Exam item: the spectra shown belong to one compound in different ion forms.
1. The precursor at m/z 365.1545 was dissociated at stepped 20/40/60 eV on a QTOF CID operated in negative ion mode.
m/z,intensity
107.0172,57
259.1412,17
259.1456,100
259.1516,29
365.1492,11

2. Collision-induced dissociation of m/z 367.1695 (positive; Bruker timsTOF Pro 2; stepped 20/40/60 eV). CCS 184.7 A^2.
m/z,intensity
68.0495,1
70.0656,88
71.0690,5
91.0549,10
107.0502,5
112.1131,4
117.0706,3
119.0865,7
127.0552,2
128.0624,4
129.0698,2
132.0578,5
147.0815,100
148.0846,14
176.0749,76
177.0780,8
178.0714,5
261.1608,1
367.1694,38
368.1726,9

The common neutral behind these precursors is 366.1618 from 365.1545 as [M-H]-, 366.1622 from 367.1695 as [M+H]+.
{"formula": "C18H26N2O4S", "fragments": "from the [M+H]+ precursor, 176.0749 C7H14NO2S+, 147.0815 C10H11O+, 119.0865 C9H11+, 91.0549 C7H7+, 70.0656 C4H8N+", "smiles": "CCCS(=O)(=O)N1CCCC1C(=O)NCCc1ccc2c(c1)CCO2"}
